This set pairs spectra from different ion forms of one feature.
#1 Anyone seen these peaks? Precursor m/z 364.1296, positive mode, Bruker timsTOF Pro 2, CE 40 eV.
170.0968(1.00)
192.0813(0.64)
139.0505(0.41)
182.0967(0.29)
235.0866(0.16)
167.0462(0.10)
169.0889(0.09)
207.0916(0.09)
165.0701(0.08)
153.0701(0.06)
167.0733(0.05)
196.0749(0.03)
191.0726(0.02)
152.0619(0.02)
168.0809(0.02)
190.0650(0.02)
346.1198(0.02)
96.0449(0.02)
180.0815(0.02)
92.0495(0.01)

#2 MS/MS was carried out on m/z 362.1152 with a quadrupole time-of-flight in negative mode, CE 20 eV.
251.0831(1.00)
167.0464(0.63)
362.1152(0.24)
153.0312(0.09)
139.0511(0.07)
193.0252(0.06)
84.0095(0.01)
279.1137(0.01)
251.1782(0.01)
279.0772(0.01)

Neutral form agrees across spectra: 363.1223 from 364.1296 as [M+H]+; 363.1225 from 362.1152 as [M-H]-.
Question: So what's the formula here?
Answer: C20H17N3O4
Question: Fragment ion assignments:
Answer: from the [M+H]+ precursor, 235.0866 C15H11N2O+; 192.0813 C14H10N+; 182.0967 C13H12N+; 170.0968 C12H12N+; 139.0505 C6H7N2O2+
Question: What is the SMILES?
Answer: O=C(CN1C(=O)C(=O)N(C2CC2)C1=O)Nc1ccccc1-c1ccccc1
